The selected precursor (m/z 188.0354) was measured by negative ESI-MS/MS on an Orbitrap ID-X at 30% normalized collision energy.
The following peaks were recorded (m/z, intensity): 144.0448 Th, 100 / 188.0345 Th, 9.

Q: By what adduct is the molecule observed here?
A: [M-H]-
Q: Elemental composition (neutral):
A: C10H7NO3
Q: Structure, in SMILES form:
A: O=C(O)c1ncc2ccccc2c1O
